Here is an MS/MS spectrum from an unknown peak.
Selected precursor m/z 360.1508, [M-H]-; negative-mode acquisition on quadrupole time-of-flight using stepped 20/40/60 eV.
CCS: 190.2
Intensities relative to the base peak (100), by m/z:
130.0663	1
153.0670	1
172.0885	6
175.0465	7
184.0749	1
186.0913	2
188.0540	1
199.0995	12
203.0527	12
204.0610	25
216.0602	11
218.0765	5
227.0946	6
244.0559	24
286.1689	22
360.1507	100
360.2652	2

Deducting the [M-H]- adduct from the precursor gives 360.1508 + 1.0073 = 361.1581 Da.
Filtering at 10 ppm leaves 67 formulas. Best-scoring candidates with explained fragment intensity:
C14H24FN5O3S -0.9 ppm, 92%
C15H28N3O3PS -2.3 ppm, 92%
C17H23N5O2S +2.3 ppm, 100%
On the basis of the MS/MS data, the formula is C17H23N5O2S (+2.3 ppm; 9 rings and double bonds).
Product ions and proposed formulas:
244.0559 C12H10N3OS-, loss of C5H12N2O
218.0765 C11H12N3S-, loss of C6H10N2O2
216.0602 C11H10N3S-, loss of C6H12N2O2
204.0610 C10H10N3S-, loss of C7H12N2O2
172.0885 C10H10N3-, loss of C7H12N2O2S
Substructures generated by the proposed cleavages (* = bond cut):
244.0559 *C(=O)CSc1n[nH]c(-c2ccc(CC)cc2)n1
218.0765 *CSc1n[nH]c(-c2ccc(CC)cc2)n1
216.0602 *CSc1n[nH]c(-c2ccc(CC)cc2)n1
204.0610 *Sc1n[nH]c(-c2ccc(CC)cc2)n1
Here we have 2-(2-{[5-(4-ethylphenyl)-1H-1,2,4-triazol-3-yl]sulfanyl}acetamido)-N-(propan-2-yl)acetamide, C17H23N5O2S, whose SMILES is CCc1ccc(-c2nc(SCC(=O)NCC(=O)NC(C)C)n[nH]2)cc1.
